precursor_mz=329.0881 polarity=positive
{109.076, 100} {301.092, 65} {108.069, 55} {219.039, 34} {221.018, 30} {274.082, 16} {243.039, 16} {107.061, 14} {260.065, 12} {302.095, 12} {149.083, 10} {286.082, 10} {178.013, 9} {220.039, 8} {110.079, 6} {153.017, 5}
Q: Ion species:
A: [M+H]+
Q: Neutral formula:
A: C16H13FN4OS
Q: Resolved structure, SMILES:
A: Cc1cc(C(=O)Nc2nc(-c3cccc(F)c3)cs2)nc(C)n1
Q: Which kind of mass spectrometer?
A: Bruker timsTOF Pro 2
Q: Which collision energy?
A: 40 eV
Q: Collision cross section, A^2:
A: 184.2
